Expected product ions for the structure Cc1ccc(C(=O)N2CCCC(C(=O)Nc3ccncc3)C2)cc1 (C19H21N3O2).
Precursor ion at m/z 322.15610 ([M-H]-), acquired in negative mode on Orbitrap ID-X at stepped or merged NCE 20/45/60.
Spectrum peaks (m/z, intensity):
41.99806(0.04) [CNO-]
91.05479(0.04) [C7H7-]
93.04527(0.54) [C5H5N2-]
133.06532(0.12) [C9H9O-]
135.04459(0.10)
160.07617(0.47) [C10H10NO-]
322.15593(1.00) [C19H20N3O2-]
